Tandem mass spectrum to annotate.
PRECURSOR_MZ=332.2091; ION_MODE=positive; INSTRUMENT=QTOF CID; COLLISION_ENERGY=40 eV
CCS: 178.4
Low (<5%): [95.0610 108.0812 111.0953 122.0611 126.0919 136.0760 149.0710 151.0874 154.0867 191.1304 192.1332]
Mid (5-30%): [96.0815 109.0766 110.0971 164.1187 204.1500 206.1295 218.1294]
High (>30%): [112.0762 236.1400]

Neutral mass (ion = [M+H]+): 332.2091 - 1.0073 = 331.2018 Da.
Filtering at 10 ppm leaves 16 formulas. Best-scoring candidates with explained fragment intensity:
C14H26FN5O3 -0.4 ppm, 67%
C15H30N3O3P -2.0 ppm, 69%
C17H25N5O2 +3.0 ppm, 98%
C12H26ClN9 +5.6 ppm, 89%
C12H23F2N9 -7.9 ppm, 79%
C17H25N5O2 is favoured by the fragmentation data (+3.0 ppm; RDBE 8).
Annotated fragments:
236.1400 C12H18N3O2+, loss of C5H8N2
218.1294 C12H16N3O+, loss of C5H10N2O
112.0762 C6H10NO+, loss of C11H16N4O
110.0971 C7H12N+, loss of C10H14N4O2
96.0815 C6H10N+, loss of C11H16N4O2
The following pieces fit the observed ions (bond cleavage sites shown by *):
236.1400 *CN1CCCC(O)(Cc2nc(C3CC3)no2)C1
218.1294 *CN1CCCC(*)(Cc2nc(C3CC3)no2)C1
Verdict: Cn1nccc1CCN1CCCC(O)(Cc2nc(C3CC3)no2)C1 (formula C17H25N5O2).
